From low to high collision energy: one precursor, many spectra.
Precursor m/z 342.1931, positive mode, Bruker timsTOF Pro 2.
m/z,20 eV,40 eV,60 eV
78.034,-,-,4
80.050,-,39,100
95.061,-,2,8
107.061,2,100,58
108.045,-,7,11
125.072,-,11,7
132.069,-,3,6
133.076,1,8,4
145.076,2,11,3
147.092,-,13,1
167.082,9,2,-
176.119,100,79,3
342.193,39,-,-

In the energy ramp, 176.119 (C10H14N3+) starts as the base peak and 80.050 (C5H6N+) ends as it.
{"adduct": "[M+H]+", "fragments": "176.119 C10H14N3+; 147.092 C9H11N2+; 145.076 C9H9N2+; 125.072 C6H9N2O+; 108.045 C6H6NO+; 107.061 C6H7N2+; 80.050 C5H6N+", "formula": "C18H23N5O2", "smiles": "CC(=O)NCc1cc(OC2CCN(Cc3ccnc(N)c3)C2)ccn1"}
